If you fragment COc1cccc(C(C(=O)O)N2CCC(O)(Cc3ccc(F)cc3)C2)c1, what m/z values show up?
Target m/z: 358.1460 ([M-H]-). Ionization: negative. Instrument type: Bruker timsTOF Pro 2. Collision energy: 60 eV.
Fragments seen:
# Tall [>30%]
109.045 [C7H6F-]
# Medium [5-30%]
82.030 [C4H4NO-], 106.042 [C7H6O-]
# Short [<5%]
132.046 [C8H6NO-], 147.081 [C10H11O-]
CCS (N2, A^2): 259.2
